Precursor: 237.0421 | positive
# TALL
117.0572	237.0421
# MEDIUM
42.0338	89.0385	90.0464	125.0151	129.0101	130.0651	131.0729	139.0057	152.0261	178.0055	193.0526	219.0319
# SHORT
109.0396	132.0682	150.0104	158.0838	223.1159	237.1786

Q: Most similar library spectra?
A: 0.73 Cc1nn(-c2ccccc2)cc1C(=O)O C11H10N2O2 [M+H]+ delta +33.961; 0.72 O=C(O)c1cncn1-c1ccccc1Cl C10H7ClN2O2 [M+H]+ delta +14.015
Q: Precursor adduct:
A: [M+H]+
Q: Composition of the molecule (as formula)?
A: C11H9ClN2O2
Q: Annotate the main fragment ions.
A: 219.0319 C11H8ClN2O+; 193.0526 C10H10ClN2+; 158.0838 C10H10N2+; 125.0151 C7H6Cl+
Q: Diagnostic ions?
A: 125.0151 = chlorobenzyl
Q: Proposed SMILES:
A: Cc1nn(-c2ccc(Cl)cc2)cc1C(=O)O
Q: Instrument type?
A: Orbitrap ID-X, MSn scans merged into one pseudo-MS2
Q: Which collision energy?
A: merged NCE 20/40/45/60
